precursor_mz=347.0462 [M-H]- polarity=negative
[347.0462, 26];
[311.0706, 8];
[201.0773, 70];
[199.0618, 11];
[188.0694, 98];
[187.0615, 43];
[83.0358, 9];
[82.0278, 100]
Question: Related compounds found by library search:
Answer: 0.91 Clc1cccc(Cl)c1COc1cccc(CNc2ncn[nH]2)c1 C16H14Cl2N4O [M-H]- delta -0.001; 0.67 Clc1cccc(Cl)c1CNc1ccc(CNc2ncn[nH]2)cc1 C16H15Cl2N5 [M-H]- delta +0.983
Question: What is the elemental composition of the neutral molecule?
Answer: C16H14Cl2N4O
Question: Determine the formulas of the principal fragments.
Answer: 311.0706 C16H12ClN4O-, 201.0773 C10H9N4O-, 188.0694 C9H8N4O-, 187.0615 C9H7N4O-, 83.0358 C2H3N4-, 82.0278 C2H2N4-
Question: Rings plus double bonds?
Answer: 11
Question: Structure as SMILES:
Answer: Clc1ccc(COc2cccc(CNc3ncn[nH]3)c2)c(Cl)c1
Question: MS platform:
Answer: Orbitrap ID-X
Question: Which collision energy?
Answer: 30% (normalized)
